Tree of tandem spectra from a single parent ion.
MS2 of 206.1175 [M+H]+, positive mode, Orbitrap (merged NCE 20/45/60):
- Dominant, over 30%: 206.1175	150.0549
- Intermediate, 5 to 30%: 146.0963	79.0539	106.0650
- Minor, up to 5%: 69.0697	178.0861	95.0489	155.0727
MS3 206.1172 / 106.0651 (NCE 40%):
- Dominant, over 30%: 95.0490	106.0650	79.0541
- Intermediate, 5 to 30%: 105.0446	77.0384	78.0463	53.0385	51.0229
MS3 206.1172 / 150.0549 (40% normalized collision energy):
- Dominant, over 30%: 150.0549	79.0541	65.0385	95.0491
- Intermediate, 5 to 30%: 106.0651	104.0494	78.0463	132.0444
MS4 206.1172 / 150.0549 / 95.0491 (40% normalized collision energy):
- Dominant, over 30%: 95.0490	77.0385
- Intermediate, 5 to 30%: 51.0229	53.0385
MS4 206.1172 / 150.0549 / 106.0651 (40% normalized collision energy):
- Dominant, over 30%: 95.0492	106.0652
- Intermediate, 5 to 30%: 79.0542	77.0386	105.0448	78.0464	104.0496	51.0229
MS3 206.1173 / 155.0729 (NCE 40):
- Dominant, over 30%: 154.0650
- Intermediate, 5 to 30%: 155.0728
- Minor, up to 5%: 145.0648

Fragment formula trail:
C12H16NO2+, minus C5H8O2 gives C7H8N+
C12H16NO2+, minus C4H8 gives C8H8NO2+, minus C2HNO gives C6H7O+
C12H16NO2+, minus C4H8 gives C8H8NO2+, minus CO2 gives C7H8N+
C12H16NO2+, minus CH7O2 gives C11H9N+
{"formula": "C12H15NO2", "smiles": "O=C(O)c1ccc(N2CCCCC2)cc1"}
